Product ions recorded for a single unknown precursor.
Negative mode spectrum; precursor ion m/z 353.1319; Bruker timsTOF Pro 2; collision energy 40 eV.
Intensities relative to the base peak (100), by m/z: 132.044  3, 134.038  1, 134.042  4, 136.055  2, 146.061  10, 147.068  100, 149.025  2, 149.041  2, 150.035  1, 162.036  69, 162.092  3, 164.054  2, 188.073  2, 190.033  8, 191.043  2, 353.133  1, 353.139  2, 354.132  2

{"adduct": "[M-H]-", "neutral_mass": "354.1380", "precursor_ion": "C20H18FN2O3-", "fragments": "162.036 C9H5FNO-; 147.068 C9H9NO-; 146.061 C9H8NO-", "formula": "C20H19FN2O3", "rdbe": "12", "groups": "amide, lactam, methoxy, benzene ring, aryl fluoride", "smiles": "COc1ccc2c(c1)CCCN2C(=O)C1CC(=O)Nc2cc(F)ccc21"}
